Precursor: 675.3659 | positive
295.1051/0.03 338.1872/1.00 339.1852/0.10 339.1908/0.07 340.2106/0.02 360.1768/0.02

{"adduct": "[2M+H]+", "neutral_mass": "337.1790", "formula": "C20H23N3O2", "instrument": "Bruker timsTOF Pro 2", "collision_energy": "20 eV", "ccs": "250.1"}
